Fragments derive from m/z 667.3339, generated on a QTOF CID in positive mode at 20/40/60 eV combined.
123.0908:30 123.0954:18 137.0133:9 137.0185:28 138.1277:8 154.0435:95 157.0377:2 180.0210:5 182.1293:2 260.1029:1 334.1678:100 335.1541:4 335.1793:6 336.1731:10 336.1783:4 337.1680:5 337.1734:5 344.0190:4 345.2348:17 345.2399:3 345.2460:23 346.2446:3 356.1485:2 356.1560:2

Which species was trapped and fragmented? [2M+H]+
Neutral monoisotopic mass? 333.1623
Which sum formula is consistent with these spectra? C16H23N5OS
What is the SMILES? CN1C2CCCC1CC(NC(=O)NCc1cn3ccsc3n1)C2
